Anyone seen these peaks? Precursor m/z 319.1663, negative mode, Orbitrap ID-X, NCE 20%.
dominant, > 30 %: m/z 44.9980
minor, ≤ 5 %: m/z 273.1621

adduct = [M+HCOO]-
formula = C16H22N2O2
smiles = Cc1cccc(C)c1CCNC(=O)C1CCNC(=O)C1
